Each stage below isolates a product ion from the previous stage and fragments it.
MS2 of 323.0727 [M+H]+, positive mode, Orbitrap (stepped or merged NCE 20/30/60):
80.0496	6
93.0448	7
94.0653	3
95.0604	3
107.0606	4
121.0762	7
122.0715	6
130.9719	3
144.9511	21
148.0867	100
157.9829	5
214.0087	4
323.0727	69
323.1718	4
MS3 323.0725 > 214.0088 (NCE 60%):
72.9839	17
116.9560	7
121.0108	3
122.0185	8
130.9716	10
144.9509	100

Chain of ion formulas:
C14H16ClN4OS+ -(C5H7N3)-> C9H9ClNOS+
{"formula": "C14H15ClN4OS", "smiles": "Cc1ccc(N2CC(N(C)C(=O)c3ccc(Cl)s3)C2)nn1"}
